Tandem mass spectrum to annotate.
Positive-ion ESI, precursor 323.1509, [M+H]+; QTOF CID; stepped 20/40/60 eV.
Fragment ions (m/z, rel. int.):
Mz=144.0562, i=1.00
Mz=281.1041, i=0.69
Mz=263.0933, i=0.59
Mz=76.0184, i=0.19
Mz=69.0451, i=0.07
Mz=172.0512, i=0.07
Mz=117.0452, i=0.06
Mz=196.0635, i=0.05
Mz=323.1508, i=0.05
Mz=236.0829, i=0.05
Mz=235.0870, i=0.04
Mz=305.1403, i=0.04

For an [M+H]+ ion, the uncharged species has mass 323.1509 - 1.0073 = 322.1436 Da.
Formula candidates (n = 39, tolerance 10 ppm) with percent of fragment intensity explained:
C11H23F4N2O2P +0.9 ppm, 87%
C9H20FN8O2P +1.7 ppm, 96%
C18H18N4O2 +2.0 ppm, 100%
We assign C18H18N4O2, which fits the MS/MS peaks best (+2.0 ppm; RDBE = 12).
Peak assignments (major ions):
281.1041 C15H13N4O2+, loss of propene (C3H6)
263.0933 C15H11N4O+, loss of C3H8O
144.0562 C8H6N3+, loss of C10H13NO2
76.0184 C5H2N+, loss of C13H17N3O2
69.0451 C3H5N2+, loss of C15H14N2O2
Fragment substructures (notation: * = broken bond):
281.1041 *Oc1ccccc1NC(=O)c1cc(-n2cccn2)ccn1
263.0933 *c1ccccc1NC(=O)c1cc(-n2cccn2)ccn1
144.0562 *c1cc(-n2cccn2)ccn1
76.0184 *c1ccnc(*)c1
Our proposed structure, CC(C)Oc1ccccc1NC(=O)c1cc(-n2cccn2)ccn1, matches the formula C18H18N4O2.
